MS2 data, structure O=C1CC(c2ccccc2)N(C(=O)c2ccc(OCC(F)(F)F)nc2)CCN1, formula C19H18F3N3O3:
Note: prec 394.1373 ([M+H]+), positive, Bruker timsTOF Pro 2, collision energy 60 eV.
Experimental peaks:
Tall (over 30%):
103.0551 / 131.0499 / 204.0273 [C8H5F3NO2+]
Medium (5 to 30%):
77.0400 / 93.0217 / 136.0378 / 176.0326 [C7H5F3NO+]
Short (up to 5%):
122.0242 [C6H4NO2+]
Ion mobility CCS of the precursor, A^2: 190.6
